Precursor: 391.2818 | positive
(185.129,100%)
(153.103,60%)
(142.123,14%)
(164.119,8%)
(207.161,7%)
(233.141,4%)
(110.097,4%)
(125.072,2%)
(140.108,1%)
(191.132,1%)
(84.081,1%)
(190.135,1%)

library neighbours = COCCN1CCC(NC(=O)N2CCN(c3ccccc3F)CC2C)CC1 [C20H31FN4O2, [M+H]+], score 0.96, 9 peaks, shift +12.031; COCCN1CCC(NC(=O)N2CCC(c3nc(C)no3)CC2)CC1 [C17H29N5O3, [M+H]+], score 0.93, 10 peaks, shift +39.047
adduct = [M+H]+
candidate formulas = C20H34N6O2 (+0.5 ppm), C22H43ClOS (+5.7 ppm), C15H32F2N10 (-8.8 ppm); 24 CHNOPSFCl formulas within 10 ppm
formula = C20H34N6O2
rdbe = 7
smiles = c1cnc(N2CCN(C(=O)NC3CCN(CCOC)CC3)CC2)nc1C(C)C
instrument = Bruker timsTOF Pro 2
collision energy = 40 eV
ccs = 206.3
